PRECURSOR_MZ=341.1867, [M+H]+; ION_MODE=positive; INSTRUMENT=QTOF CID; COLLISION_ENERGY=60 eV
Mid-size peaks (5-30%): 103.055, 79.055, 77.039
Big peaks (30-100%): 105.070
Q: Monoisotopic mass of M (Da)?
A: 340.1787
Q: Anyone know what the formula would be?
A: C20H24N2O3
Q: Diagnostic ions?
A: 77.039 = phenyl
Q: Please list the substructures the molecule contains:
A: amide, methoxy, benzene ring, pyridine, piperidine
Q: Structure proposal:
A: COC1CCN(C(=O)c2cccn(Cc3cccc(C)c3)c2=O)CC1
